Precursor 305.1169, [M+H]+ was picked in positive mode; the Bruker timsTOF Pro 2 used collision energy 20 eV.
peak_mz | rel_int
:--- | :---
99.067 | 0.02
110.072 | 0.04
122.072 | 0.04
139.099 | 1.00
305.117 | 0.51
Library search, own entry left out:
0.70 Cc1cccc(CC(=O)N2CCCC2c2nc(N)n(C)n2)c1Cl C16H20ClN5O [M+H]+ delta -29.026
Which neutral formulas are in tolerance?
C15H17ClN4O (+1.8 ppm), C13H16N6OS (-3.3 ppm), C10H19F3N2O3S (+9.1 ppm); 53 CHNOPSFCl formulas within 10 ppm
So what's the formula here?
C15H17ClN4O
Top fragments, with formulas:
139.099 C6H11N4+; 122.072 C6H8N3+; 110.072 C5H8N3+
What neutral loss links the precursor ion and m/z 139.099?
C9H7ClO
Functional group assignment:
amide; benzene ring; aryl chloride
Proposed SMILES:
Clc1cccc(CCC(=O)NCc2nncn2C2CC2)c1
Identify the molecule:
3-(3-chlorophenyl)-N-[(4-cyclopropyl-4H-1,2,4-triazol-3-yl)methyl]propanamide
